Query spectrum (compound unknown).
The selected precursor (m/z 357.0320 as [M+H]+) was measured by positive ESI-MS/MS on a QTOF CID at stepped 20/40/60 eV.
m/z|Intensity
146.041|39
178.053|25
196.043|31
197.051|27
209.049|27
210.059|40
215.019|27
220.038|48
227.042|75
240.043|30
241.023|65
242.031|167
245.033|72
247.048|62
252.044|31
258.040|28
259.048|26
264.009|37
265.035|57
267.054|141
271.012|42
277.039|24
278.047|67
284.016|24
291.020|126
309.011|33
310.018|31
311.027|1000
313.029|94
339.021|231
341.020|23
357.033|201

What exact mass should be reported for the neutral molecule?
356.0243
Q: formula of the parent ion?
C15H9F4N2O2S+
Identify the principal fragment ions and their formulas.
339.021 C15H7F4N2OS+, 311.027 C14H7F4N2S+, 291.020 C14H6F3N2S+, 267.054 C13H7F4N2+, 247.048 C13H6F3N2+, 245.033 C13H4F3N2+, 242.031 C13H7FN2S+, 241.023 C13H6FN2S+
The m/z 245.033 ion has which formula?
C13H4F3N2+
Loss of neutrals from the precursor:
H2O (water) to 339.021, CH2O2 (formic acid (or H2O + CO)) to 311.027
Which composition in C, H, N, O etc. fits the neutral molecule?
C15H8F4N2O2S
Note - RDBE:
11
Which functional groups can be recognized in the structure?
carboxylic acid, nitrile, thioether, benzene ring, pyridine, trifluoromethyl, aryl fluoride
Can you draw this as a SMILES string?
N#Cc1c(C(F)(F)F)cc(-c2ccc(F)cc2)nc1SCC(=O)O
Common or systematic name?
2-{[3-cyano-6-(4-fluorophenyl)-4-(trifluoromethyl)pyridin-2-yl]sulfanyl}acetic acid
